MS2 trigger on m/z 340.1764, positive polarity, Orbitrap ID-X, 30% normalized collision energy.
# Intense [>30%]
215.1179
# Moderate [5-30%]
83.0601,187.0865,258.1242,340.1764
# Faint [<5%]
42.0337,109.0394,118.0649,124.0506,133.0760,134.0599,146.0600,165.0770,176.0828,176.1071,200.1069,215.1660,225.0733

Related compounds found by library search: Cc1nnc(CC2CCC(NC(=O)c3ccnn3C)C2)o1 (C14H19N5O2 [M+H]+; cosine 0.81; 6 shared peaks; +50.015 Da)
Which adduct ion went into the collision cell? [M+H]+
Monoisotopic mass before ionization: 339.1695
Candidate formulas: C18H21N5O2 (-1.2 ppm), C15H30FNO2S2 (-3.2 ppm), C13H24F3N5S (-3.9 ppm), C15H22FN5O3 (-4.6 ppm); 17 CHNOPSFCl formulas within 5 ppm
What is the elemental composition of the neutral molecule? C18H21N5O2
Precursor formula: C18H22N5O2+
Which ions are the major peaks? 258.1242 C14H16N3O2+; 215.1179 C13H15N2O+; 187.0865 C11H11N2O+; 109.0394 C5H5N2O+; 83.0601 C4H7N2+
Substructure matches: amide; benzene ring; pyrazole
Any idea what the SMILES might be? CC(=NNC(=O)c1ccn(C)n1)c1ccc(NC(=O)C2CCC2)cc1
